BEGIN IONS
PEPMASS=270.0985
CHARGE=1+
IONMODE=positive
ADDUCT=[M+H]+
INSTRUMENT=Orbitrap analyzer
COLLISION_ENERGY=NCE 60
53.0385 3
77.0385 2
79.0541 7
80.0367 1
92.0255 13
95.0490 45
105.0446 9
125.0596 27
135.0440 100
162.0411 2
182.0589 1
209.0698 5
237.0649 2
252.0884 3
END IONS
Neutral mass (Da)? 269.0913. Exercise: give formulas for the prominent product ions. 252.0884 C13H10N5O+, 135.0440 C8H7O2+, 95.0490 C6H7O+, 92.0255 C6H4O+, 79.0541 C6H7+. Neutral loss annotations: H2O (water) to 252.0884. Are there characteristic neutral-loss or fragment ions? 135.0440 = methylenedioxybenzyl or methoxybenzoyl; 77.0385 = phenyl. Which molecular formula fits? C13H11N5O2. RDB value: 11. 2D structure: COc1ccc(C(=O)Nc2nc3ncccn3n2)cc1.
